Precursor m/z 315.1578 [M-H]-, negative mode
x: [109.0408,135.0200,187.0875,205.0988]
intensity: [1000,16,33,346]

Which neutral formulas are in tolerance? C15H20N6O2 (+1.0 ppm), C11H25FN2O7 (+1.6 ppm), C20H25FS (-3.2 ppm), C14H25ClN4O2 (-4.8 ppm), C12H26F2N2O3S (+5.9 ppm); 31 CHNOPSFCl formulas within 10 ppm. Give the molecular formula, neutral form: C15H20N6O2. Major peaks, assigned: 205.0988 C11H13N2O2-, 187.0875 C11H11N2O-, 109.0408 C5H5N2O-. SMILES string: CC1(C)CC1C(=O)Nc1ncccc1OCCCc1nn[nH]n1. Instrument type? Bruker timsTOF Pro 2. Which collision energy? 40 eV. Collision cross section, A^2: 177.9.
